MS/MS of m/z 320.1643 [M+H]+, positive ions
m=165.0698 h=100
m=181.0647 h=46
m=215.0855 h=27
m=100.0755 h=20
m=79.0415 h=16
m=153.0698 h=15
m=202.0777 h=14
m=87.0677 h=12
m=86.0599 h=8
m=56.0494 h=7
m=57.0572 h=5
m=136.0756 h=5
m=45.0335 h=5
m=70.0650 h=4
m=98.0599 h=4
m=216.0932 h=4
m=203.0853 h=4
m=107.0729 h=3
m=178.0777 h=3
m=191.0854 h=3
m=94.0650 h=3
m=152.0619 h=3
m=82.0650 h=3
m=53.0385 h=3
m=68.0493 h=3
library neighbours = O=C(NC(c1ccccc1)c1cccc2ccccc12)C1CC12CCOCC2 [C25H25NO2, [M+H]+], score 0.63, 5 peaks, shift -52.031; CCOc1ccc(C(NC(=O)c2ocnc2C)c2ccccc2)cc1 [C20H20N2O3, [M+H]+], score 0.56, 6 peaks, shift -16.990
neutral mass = 319.1572
formula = C21H21NO2
rdbe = 12
instrument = Orbitrap ID-X
collision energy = NCE 60%
